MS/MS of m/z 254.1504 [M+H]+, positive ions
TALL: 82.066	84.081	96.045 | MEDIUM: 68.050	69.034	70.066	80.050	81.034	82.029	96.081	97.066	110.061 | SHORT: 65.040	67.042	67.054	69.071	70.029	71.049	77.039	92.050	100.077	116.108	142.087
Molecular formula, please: C12H19N3O3. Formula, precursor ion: C12H20N3O3+. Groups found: methoxy, urea, piperidine. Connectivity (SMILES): o1cnc(CNC(=O)N2CCCC(OC)C2)c1C. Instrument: Bruker timsTOF Pro 2. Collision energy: 60 eV. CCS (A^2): 154.9.
